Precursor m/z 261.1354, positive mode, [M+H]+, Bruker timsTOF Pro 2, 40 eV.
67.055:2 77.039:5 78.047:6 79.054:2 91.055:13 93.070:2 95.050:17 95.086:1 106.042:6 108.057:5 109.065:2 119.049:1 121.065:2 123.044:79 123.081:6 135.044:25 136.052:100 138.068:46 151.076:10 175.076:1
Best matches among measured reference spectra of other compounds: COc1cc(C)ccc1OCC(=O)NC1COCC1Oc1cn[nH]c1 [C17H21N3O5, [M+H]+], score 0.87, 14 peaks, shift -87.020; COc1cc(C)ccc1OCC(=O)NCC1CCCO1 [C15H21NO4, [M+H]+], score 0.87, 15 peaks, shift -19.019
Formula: C13H16N4O2
What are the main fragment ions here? 151.076 C9H11O2+; 135.044 C8H7O2+; 123.044 C7H7O2+; 95.050 C6H7O+; 91.055 C7H7+
Output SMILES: COc1cc(C)ccc1OCc1nnnn1C1CC1
